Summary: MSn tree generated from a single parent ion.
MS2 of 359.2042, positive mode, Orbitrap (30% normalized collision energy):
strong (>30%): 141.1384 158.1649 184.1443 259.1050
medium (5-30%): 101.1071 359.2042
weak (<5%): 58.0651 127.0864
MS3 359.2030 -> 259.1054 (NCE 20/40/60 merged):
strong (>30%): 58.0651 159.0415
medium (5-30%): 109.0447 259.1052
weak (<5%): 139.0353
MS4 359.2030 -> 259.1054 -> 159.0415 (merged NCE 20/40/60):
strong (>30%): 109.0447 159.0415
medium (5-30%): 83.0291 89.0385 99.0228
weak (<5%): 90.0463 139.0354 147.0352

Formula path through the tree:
C17H26F3N4O+ -(C5H12N2)-> C12H14F3N2O+ -(C4H8N2O)-> C8H6F3+
Which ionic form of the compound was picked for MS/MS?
[M+H]+
Elemental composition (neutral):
C17H25F3N4O
SMILES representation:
CC(CN1CCN(C)CC1)NC(=O)NCc1cccc(C(F)(F)F)c1
